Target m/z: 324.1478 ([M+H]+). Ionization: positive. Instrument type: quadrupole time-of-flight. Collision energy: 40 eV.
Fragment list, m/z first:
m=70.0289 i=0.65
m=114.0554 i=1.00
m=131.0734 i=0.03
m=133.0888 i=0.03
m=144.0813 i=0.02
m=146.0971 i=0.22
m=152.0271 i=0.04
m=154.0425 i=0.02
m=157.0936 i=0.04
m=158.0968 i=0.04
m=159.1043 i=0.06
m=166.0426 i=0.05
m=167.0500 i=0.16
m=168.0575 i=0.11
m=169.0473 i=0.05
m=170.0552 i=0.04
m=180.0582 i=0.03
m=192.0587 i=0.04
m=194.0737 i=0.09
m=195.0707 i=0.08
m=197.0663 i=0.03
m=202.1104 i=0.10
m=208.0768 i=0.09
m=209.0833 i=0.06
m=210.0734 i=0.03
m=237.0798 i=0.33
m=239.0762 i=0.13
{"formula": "C16H22ClN3O2", "smiles": "Cc1ccc(N2CCN(C(=O)N3CCOCC3)CC2)cc1Cl"}
